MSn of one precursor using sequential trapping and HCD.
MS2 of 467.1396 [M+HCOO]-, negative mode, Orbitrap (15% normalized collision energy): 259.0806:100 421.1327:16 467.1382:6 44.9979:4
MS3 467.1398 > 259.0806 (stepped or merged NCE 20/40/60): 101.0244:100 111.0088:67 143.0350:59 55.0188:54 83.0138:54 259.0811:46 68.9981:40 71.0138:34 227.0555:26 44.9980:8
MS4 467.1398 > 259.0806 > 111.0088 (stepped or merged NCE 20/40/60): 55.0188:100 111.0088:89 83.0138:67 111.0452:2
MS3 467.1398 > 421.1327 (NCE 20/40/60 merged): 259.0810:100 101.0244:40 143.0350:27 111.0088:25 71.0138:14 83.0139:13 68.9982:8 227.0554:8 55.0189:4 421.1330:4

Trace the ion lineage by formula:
C18H27O14- -(C7H12O7)-> C11H15O7- -(C6H12O4)-> C5H3O3-
C18H27O14- -(CH2O2)-> C17H25O12-
FORMULA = C17H26O12
SMILES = COC(=O)C1=COC(OC2OC(CO)C(O)C(O)C2O)C2C(CO)C(O)C(O)C12
